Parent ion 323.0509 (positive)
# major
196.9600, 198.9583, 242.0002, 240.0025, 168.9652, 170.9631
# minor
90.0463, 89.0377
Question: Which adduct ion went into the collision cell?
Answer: [M+H]+
Question: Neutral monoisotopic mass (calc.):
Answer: 322.0429
Question: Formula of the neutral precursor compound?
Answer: C13H15BrN4O
Question: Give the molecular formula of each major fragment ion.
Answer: 240.0025 C10H11BrNO+, 196.9600 C8H6BrO+, 168.9652 C7H6Br+, 90.0463 C7H6+
Question: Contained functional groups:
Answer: amide, benzene ring, aryl bromide
Question: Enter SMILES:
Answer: Cc1c(Br)cccc1C(=O)NCCn1cnnc1C
Question: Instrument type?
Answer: Bruker timsTOF Pro 2
Question: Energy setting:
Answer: 40 eV
Question: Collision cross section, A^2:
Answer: 167.5
